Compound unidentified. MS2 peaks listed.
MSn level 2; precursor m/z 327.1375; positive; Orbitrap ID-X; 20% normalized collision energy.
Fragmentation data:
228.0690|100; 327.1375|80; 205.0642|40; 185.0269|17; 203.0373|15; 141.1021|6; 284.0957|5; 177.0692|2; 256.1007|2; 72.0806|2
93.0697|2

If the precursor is [M+H]+, then M = 327.1375 - 1.0073 = 326.1302 Da.
Formula: C15H22N2O4S, +0.6 ppm, RDBE 6 (one of 28 candidates at 5 ppm).
Sub-formulas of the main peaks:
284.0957 C13H18NO4S+, loss of C2H5N
228.0690 C10H14NO3S+, loss of C5H9NO
205.0642 C7H13N2O3S+, loss of C8H10O
185.0269 C8H9O3S+, loss of C7H14N2O
141.1021 C7H13N2O+, loss of C8H10O3S
Substructures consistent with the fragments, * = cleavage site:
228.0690 *CN(C)S(=O)(=O)c1cc(C)ccc1OC
205.0642 *S(=O)(=O)N(C)CC(=O)N1CCCC1
185.0269 *S(=O)(=O)c1cc(C)ccc1OC
141.1021 *N(C)CC(=O)N1CCCC1
The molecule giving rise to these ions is COc1ccc(C)cc1S(=O)(=O)N(C)CC(=O)N1CCCC1 (C15H22N2O4S).
